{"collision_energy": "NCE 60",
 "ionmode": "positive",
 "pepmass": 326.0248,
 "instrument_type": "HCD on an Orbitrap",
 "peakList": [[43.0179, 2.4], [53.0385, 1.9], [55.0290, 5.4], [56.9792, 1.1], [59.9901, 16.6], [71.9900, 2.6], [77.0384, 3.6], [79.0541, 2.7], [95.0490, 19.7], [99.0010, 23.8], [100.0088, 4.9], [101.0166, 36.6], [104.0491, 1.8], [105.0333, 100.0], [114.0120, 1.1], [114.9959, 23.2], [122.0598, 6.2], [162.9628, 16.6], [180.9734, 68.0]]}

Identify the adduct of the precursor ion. [M+H-H2O]+. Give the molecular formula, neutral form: C17H11Cl2N3O. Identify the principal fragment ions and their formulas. 77.0384 C6H5+. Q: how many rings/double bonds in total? 13.
